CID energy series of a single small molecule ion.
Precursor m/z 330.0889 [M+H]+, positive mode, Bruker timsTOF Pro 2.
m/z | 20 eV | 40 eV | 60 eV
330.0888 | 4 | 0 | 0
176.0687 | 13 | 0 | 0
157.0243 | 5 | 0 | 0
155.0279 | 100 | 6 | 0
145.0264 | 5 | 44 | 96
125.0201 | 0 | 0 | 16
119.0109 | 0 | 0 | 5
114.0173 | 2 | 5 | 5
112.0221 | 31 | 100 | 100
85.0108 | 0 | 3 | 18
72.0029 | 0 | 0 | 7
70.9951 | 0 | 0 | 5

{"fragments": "176.0687 C8H9F3N+; 155.0279 C6H7N2OS+; 145.0264 C7H4F3+; 125.0201 C7H3F2+", "formula": "C14H14F3N3OS", "smiles": "Cc1cnc(CNC(=O)N(C)Cc2cc(F)c(F)c(F)c2)s1"}
